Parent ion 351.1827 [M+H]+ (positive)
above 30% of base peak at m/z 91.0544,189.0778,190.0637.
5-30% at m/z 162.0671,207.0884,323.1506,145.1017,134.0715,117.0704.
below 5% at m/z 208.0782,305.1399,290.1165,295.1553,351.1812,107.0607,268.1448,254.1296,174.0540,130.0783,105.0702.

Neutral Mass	350.1743
Formula	C20H22N4O2
Fragments	323.1506 C18H19N4O2+; 207.0884 C9H11N4O2+; 189.0778 C9H9N4O+; 162.0671 C8H8N3O+; 91.0544 C7H7+
Rdbe	12
Smiles	Cc1cc(C(=O)NCC2(c3ccccc3)CCC2)c2c(=O)[nH]n(C)c2n1
Name	1,6-dimethyl-3-oxo-N-[(1-phenylcyclobutyl)methyl]-1H,2H,3H-pyrazolo[3,4-b]pyridine-4-carboxamide
Instrument	Bruker timsTOF Pro 2
Collision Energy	40 eV
Ccs	186.0
